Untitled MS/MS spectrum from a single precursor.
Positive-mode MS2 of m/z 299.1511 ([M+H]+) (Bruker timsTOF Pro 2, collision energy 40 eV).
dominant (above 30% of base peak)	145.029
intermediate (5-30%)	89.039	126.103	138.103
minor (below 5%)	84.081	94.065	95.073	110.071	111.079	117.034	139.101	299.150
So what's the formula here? C16H18N4O2
Molecular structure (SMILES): CC(C)c1nnc(CNC(=O)c2coc3ccccc23)n1C
Which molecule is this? N-{[4-methyl-5-(propan-2-yl)-4H-1,2,4-triazol-3-yl]methyl}-1-benzofuran-3-carboxamide
